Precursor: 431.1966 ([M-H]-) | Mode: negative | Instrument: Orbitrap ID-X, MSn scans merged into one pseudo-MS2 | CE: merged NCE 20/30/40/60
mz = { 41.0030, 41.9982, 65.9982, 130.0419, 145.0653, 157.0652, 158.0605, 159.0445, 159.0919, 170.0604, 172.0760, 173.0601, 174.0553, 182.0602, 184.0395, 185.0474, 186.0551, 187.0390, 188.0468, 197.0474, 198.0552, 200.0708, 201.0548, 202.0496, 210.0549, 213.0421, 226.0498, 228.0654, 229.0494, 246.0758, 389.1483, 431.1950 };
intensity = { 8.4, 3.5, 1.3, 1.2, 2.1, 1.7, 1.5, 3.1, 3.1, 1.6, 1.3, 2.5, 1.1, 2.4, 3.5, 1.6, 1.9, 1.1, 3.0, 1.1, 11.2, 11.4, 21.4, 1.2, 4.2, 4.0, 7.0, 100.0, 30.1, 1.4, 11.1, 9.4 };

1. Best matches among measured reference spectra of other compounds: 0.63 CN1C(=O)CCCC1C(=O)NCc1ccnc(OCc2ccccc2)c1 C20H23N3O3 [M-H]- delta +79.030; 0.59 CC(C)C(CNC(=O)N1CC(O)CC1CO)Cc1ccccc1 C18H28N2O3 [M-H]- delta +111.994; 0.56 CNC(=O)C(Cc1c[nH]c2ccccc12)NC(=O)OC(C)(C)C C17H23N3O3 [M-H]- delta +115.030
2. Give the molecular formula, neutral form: C26H28N2O4
3. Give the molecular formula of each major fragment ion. 389.1483 C23H21N2O4-, 229.0494 C13H9O4-, 228.0654 C13H10NO3-, 226.0498 C13H8NO3-, 201.0548 C12H9O3-, 200.0708 C12H10NO2-, 198.0552 C12H8NO2-, 41.0030 C2HO-
4. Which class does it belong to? Coumarins and derivatives
5. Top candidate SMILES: Cc1cc(=O)oc2cc(OC(C)C)c(CCC(=O)NCCc3c[nH]c4ccccc34)cc12
6. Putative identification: N-[2-(1H-indol-3-yl)ethyl]-3-[4-methyl-2-oxo-7-(propan-2-yloxy)-2H-chromen-6-yl]propanamide
